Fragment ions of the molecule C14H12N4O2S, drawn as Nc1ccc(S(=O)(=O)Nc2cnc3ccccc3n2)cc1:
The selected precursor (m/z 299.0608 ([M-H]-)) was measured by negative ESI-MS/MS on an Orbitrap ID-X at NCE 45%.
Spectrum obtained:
# Abundant, over 30%
117.0452 142.0405 [C8H4N3-] 144.0561 [C8H6N3-] 299.0594 [C14H11N4O2S-]
# Less abundant, 5 to 30%
143.0483 [C8H5N3-] 156.0116 [C6H6NO2S-] 208.0870 233.0822 235.0981
# Low abundance, up to 5%
77.9652 [NO2S-] 108.0449
